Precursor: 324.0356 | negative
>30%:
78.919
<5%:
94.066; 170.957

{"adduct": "[M-H]-", "neutral_mass": "325.0426", "formula": "C13H16BrN3O2", "fragments": "78.919 Br-", "smiles": "C=C(C)CN(CC)C(=O)C(=O)Nc1cncc(Br)c1", "instrument": "Bruker timsTOF Pro 2", "collision_energy": "60 eV", "ccs": "168.8"}
